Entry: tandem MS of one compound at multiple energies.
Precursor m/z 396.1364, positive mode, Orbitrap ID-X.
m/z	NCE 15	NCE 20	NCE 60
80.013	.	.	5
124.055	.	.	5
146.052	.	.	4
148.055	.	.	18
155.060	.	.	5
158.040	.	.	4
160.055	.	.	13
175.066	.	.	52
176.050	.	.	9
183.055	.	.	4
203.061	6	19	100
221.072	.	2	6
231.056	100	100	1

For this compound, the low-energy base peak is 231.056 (C12H8FN2O2+) and the high-energy base peak is 203.061 (C11H8FN2O+).
{"adduct": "[M+H]+", "fragments": "231.056 C12H8FN2O2+, 203.061 C11H8FN2O+, 175.066 C10H8FN2+", "formula": "C21H18FN3O4", "smiles": "O=C(Cn1nc(-c2ccccc2F)ccc1=O)NC(Cc1ccccc1)C(=O)O"}
